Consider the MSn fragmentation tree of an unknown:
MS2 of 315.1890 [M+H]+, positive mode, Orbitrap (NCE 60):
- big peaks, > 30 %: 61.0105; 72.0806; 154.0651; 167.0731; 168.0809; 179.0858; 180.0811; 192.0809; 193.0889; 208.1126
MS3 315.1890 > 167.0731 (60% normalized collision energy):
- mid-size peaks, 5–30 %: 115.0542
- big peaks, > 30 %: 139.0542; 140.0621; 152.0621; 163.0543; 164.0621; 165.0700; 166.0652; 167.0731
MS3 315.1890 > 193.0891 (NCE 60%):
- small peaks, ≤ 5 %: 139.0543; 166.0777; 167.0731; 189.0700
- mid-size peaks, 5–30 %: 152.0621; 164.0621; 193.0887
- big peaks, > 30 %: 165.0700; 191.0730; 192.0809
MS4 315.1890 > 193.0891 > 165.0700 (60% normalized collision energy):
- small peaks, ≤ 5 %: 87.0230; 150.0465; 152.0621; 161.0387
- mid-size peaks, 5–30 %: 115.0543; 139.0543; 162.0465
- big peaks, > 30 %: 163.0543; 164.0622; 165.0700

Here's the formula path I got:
C19H27N2S+ -(C7H18NS)-> C12H9N+
C19H27N2S+ -(C5H16NS)-> C14H11N+ -(CH2N)-> C13H9+
- Which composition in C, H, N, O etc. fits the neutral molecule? C19H26N2S
- To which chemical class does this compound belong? Organoheterocyclic compounds > Quinolines and derivatives > Indoloquinolines
- Proper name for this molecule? pergolide
- Structural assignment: c1ccc2c3c(c[nH]c13)CC1C2CC(CSC)CN1CCC
